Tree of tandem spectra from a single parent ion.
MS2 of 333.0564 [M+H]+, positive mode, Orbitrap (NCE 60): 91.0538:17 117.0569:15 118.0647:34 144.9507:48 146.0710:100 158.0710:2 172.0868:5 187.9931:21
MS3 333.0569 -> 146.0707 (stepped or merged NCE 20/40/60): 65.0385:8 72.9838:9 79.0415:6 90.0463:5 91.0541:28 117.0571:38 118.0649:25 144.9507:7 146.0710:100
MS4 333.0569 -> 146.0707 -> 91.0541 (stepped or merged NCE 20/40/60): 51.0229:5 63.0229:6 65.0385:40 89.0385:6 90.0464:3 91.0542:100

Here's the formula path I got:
C15H14ClN4OS+ -(C7H6ClNOS)-> C8H8N3+ -(CHN3)-> C7H7+
1. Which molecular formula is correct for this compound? C15H13ClN4OS
2. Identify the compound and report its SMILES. O=C(NCCn1ccc(-c2ccncc2)n1)c1ccc(Cl)s1
